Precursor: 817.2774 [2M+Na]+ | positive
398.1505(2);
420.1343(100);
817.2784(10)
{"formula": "C21H20FN3O4", "precursor_ion": "C42H40F2N6NaO8+", "instrument": "Bruker timsTOF Pro 2", "collision_energy": "20 eV", "ccs": "262.6"}
